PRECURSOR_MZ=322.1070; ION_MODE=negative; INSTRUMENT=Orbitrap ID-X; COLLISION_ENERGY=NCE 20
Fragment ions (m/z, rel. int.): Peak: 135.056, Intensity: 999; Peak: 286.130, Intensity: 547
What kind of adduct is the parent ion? [M+Cl]-. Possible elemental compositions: C11H21ClF3N3 (0.0 ppm), C14H25NOS2 (-0.5 ppm), C14H17N5O2 (-2.2 ppm), C9H17F4N5O (+2.4 ppm); 9 CHNOPSFCl formulas within 5 ppm. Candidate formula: C14H17N5O2. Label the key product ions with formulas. 286.130 C14H16N5O2-, 135.056 C7H7N2O-. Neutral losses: ClH (hydrogen chloride) to 286.130. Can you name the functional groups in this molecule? amide, urea, benzene ring, pyrazole. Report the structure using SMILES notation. Cc1cc(CNC(=O)Nc2ccc(C(N)=O)cc2)n(C)n1.
